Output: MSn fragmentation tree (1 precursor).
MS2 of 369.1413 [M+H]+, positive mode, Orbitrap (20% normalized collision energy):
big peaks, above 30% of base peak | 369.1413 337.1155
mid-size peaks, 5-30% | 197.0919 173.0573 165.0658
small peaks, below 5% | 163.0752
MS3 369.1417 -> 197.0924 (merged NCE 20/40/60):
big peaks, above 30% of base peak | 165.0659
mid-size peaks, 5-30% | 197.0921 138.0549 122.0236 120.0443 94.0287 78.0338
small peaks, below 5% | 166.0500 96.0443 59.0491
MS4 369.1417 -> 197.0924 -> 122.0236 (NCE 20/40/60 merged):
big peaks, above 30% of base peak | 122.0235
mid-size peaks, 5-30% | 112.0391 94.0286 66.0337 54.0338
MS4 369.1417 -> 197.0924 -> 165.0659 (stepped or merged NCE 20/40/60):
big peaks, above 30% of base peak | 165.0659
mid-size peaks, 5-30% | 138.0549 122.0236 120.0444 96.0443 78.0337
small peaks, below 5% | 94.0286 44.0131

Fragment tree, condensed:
C18H20F3N2O3+ -(C9H7F3)-> C9H13N2O3+ -(C3H9NO)-> C6H4NO2+
C18H20F3N2O3+ -(C9H7F3)-> C9H13N2O3+ -(CH4O)-> C8H9N2O2+
{"formula": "C18H19F3N2O3", "smiles": "COCCn1cc(C(=O)NC(C)c2cccc(C(F)(F)F)c2)ccc1=O"}
